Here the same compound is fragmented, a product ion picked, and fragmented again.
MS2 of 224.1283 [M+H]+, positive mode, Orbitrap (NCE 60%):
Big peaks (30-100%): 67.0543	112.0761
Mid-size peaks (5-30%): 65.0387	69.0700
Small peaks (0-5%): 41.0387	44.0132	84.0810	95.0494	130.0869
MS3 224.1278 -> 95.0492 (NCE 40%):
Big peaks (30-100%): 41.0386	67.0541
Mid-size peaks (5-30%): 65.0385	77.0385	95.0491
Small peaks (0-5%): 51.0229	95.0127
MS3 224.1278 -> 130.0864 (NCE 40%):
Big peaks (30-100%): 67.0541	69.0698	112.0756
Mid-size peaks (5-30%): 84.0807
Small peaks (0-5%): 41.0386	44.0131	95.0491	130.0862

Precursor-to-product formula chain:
C12H18NO3+ -(C6H11NO2)-> C6H7O+
C12H18NO3+ -(C6H6O)-> C6H12NO2+
1. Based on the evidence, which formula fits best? C12H17NO3
2. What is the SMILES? O=C(O)C1CCC(NC(=O)C2CC=CC2)C1
